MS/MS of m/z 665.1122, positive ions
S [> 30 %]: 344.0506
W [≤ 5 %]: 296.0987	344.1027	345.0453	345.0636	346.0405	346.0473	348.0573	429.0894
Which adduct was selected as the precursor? [2M+Na]+
Formula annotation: C14H15N3O2S2
Which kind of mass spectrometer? Bruker timsTOF Pro 2
CE: 20 eV
Collision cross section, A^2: 239.1
